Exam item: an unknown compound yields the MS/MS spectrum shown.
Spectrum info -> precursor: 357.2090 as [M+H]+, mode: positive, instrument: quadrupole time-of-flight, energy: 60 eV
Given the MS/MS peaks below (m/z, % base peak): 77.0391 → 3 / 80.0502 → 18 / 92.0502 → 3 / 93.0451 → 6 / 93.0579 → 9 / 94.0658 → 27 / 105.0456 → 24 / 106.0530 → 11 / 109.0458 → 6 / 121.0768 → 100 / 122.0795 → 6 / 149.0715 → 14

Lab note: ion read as [M+H]+, so M = 357.2090 - 1.0073 = 356.2017 Da.
Taking C20H25FN4O from the 44 candidates at 10 ppm (+1.4 ppm error, RDBE 10).
Main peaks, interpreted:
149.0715 C8H9N2O+, loss of C12H17FN2
109.0458 C7H6F+, loss of C13H20N4O; fluorobenzyl
106.0530 C6H6N2+, loss of C14H20FN2O
93.0451 C5H5N2+, loss of C15H21FN2O
Interpreted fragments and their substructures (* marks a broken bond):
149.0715 *C(=O)c1cnn(C)c1C1CC1
109.0458 *Cc1ccc(F)cc1
106.0530 *c1cnn(*)c1C1CC1
Candidate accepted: Cn1ncc(C(=O)N2CCCN(Cc3ccc(F)cc3)CC2)c1C1CC1, C20H25FN4O.
